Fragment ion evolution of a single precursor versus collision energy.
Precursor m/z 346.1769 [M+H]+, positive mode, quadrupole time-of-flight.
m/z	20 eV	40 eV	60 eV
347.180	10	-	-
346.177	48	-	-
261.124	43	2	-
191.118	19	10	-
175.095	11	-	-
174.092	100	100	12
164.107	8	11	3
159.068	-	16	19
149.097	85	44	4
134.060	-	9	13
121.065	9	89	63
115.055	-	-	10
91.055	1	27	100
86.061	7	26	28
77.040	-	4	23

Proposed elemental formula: C18H23N3O4. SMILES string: COc1ccccc1C(C)(C)c1noc(C2CN(C(C)=O)CCO2)n1. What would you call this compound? 1-(2-{3-[2-(2-methoxyphenyl)propan-2-yl]-1,2,4-oxadiazol-5-yl}morpholin-4-yl)ethan-1-one.
